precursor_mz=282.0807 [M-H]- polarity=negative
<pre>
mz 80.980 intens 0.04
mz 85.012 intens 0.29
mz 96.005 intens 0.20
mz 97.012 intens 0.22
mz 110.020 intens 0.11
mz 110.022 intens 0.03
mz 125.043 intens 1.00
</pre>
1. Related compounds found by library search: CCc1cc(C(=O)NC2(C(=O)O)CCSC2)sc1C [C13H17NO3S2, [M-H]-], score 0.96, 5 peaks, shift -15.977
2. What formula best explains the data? C13H17NO4S
3. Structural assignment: CCc1cc(C(=O)N2CCOCC2C(=O)O)sc1C
4. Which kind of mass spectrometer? Bruker timsTOF Pro 2
5. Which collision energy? 60 eV
6. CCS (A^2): 169.2
